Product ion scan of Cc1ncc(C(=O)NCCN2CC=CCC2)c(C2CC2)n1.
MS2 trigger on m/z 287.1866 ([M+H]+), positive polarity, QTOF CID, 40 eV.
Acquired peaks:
92.0500 (154)
93.0339 (48)
106.0655 (95)
110.0971 (48)
118.0656 (30)
120.0449 (142)
132.0692 (45)
133.0640 (77)
133.0765 (300)
134.0613 (50)
135.0923 (23)
145.0765 (57)
160.0875 (158)
161.0590 (167)
161.0716 (1000)
163.0872 (64)
174.1029 (26)
176.0822 (68)
189.0905 (67)
204.1138 (382)
